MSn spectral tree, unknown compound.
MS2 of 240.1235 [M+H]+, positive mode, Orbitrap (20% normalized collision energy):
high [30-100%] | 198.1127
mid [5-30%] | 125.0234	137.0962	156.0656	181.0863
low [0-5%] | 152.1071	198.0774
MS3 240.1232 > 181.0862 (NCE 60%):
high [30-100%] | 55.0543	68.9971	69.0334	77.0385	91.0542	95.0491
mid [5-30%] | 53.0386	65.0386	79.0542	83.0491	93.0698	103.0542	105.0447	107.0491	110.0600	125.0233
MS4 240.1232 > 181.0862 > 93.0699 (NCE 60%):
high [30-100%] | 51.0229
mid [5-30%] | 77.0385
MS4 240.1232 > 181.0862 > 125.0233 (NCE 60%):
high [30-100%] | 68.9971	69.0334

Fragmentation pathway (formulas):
C12H18NO4+ -(C2H5NO)-> C10H13O3+ -(C4H8)-> C6H5O3+
Composition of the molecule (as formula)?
C12H17NO4
Please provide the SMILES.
COc1cc(C(NC(C)=O)C(C)C)oc(=O)c1
Compound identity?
Campyrone C
